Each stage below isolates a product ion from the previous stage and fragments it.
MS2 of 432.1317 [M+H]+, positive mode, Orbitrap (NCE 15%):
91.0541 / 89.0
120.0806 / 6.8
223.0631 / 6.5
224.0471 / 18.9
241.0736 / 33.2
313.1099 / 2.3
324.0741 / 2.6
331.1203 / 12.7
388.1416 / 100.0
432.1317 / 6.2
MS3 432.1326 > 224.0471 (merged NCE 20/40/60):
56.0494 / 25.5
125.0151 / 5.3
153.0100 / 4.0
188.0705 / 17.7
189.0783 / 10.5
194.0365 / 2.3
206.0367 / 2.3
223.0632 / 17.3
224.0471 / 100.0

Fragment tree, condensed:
C21H23ClN3O5+ -(C10H12N2O3)-> C11H11ClNO2+
{"formula": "C21H22ClN3O5", "smiles": "O=C(CNC(=O)OCc1ccccc1)NCCN1Cc2cc(Cl)ccc2OCC1=O"}
